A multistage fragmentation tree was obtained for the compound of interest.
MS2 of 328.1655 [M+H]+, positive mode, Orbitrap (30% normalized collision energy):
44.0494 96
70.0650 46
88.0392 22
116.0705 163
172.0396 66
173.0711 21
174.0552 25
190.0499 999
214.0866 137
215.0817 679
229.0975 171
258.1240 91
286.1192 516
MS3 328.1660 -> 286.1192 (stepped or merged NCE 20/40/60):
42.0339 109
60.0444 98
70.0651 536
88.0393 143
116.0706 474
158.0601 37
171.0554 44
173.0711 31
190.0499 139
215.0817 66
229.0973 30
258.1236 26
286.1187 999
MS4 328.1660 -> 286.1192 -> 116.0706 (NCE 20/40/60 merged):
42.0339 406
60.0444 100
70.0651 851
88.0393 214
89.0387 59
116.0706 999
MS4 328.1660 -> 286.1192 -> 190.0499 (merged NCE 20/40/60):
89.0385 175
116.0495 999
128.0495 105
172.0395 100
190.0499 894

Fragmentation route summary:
C18H22N3O3+ -(C3H6)-> C15H16N3O3+
Formula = C18H21N3O3
Smiles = CCCOc1nc2ccccc2cc1C(=O)N1CCCNC(=O)C1
